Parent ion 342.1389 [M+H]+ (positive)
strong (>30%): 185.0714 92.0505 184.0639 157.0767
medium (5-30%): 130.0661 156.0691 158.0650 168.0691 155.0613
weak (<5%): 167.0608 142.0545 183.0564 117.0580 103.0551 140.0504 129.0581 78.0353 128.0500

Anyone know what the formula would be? C17H19N5OS. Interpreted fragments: 185.0714 C11H9N2O+; 168.0691 C11H8N2+; 167.0608 C11H7N2+; 157.0767 C10H9N2+; 156.0691 C10H8N2+; 155.0613 C10H7N2+; 142.0545 C6H10N2S+; 92.0505 C6H6N+. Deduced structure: n1ccc(Cn2cccc2C(=O)Nc2nc(CN(C)C)cs2)cc1. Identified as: N-{4-[(dimethylamino)methyl]-1,3-thiazol-2-yl}-1-[(pyridin-4-yl)methyl]-1H-pyrrole-2-carboxamide. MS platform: Bruker timsTOF Pro 2. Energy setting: 60 eV. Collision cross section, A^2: 170.9.
